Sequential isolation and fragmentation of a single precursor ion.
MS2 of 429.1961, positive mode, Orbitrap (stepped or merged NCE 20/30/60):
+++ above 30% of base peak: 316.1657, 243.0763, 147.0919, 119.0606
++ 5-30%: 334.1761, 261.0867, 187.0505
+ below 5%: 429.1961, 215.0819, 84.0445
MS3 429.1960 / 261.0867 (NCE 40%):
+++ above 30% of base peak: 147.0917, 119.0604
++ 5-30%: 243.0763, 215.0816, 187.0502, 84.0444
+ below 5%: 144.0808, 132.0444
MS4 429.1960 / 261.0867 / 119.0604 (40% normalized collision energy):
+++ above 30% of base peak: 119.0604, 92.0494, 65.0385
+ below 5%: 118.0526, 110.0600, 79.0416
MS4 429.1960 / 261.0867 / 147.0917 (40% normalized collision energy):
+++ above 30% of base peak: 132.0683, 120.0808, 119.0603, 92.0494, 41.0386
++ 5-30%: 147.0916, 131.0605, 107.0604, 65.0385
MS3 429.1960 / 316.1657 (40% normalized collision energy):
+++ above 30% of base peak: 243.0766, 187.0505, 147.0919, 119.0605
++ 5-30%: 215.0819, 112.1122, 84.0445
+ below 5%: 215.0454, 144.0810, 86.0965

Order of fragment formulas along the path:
C22H29N4O3S+, minus C5H7NS gives C17H22N3O3+
- Selected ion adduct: [M+H]+
- Anyone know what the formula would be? C22H28N4O3S
- Canonical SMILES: CCN(CC)CCCN1C(=O)C(O)=C(C(=O)c2sc(C)nc2C)C1c1ccncc1
